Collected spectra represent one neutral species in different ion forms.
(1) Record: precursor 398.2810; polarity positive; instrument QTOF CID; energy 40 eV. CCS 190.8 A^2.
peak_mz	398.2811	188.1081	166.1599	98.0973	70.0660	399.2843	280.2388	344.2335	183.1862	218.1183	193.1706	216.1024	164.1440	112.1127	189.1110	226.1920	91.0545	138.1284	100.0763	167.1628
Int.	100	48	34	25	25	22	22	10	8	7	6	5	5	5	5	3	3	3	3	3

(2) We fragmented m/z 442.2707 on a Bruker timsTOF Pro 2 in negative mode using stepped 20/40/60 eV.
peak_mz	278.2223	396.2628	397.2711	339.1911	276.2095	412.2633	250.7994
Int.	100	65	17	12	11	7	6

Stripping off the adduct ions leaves 397.2737 from 398.2810 as [M+H]+, 397.2725 from 442.2707 as [M+HCOO]-.
formula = C24H35N3O2
fragments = from the [M+HCOO]- precursor, 397.2711 C24H35N3O2-, 396.2628 C24H34N3O2-, 278.2223 C16H28N3O-
smiles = CC(NC(=O)C1CCCN1C(=O)Cc1ccccc1)C1CCCN(C2CCC2)C1
